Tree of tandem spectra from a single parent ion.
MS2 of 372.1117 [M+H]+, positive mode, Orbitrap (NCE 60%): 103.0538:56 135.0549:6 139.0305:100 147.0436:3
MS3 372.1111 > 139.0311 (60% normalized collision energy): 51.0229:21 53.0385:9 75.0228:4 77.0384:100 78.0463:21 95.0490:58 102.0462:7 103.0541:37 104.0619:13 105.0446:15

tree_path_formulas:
C19H19ClN3O3+ -(C11H11N3O3)-> C8H8Cl+
Candidate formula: C19H18ClN3O3. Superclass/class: Benzisoxazoles. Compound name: N-(1,2-BENZOXAZOL-3-YL)-N'-[2-(4-CHLOROPHENYL)ETHYL]BUTANEDIAMIDE. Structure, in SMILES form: C(CC(=O)NCCc1ccc(Cl)cc1)C(=O)Nc1noc2ccccc12.
